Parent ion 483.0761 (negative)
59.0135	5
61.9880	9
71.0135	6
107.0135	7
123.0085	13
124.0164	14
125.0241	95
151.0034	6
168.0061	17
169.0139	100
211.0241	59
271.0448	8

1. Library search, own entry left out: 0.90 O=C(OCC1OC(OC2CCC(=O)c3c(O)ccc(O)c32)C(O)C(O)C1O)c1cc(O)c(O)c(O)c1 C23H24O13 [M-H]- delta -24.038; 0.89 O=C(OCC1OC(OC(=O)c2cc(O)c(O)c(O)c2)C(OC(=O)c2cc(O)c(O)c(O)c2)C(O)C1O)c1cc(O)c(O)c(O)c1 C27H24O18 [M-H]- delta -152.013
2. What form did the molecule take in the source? [M-H]-
3. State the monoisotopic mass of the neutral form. 484.0853
4. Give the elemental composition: C20H20O14
5. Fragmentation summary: 271.0448 C11H11O8-, 211.0241 C9H7O6-, 169.0139 C7H5O5-, 168.0061 C7H4O5-, 125.0241 C6H5O3-, 124.0164 C6H4O3-, 123.0085 C6H3O3-, 107.0135 C6H3O2-
6. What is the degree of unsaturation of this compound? 11
7. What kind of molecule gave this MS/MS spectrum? Phenylpropanoids and polyketides / Tannins
8. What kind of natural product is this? Shikimates and Phenylpropanoids / Phenolic acids (C6-C1)
9. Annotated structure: O=C(OCC1OC(OC(=O)c2cc(O)c(O)c(O)c2)C(O)C(O)C1O)c1cc(O)c(O)c(O)c1
10. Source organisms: Phyllanthus emblica, Terminalia chebula and 6 more
11. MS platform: Orbitrap ID-X
12. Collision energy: 60% (normalized)
